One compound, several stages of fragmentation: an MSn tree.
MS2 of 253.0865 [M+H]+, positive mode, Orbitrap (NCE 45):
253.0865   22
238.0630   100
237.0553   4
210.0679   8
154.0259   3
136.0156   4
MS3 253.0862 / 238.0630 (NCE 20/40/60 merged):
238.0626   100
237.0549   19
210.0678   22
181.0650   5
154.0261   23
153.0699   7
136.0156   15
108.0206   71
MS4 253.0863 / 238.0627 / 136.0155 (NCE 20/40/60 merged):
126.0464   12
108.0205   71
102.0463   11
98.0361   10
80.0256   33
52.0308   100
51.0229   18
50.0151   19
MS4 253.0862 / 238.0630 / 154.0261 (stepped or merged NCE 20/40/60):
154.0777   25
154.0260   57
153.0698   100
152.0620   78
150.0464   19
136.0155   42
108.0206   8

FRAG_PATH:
C16H13O3+, minus CH3 gives C15H10O3+
1. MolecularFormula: C16H12O3
2. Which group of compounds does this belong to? O-methylated flavonoids
3. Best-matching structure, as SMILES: c1ccc(OC)c2c(=O)cc(-c3ccccc3)oc12
4. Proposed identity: 5-Methoxyflavone
